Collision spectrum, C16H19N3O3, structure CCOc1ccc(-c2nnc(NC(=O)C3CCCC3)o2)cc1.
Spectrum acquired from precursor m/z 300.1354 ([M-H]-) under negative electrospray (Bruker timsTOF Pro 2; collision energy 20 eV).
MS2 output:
**S [over 30%]** 137.0722 / 189.0674 / 300.1364
**M [5 to 30%]** 161.0718 / 271.0976
**W [up to 5%]** 132.0338
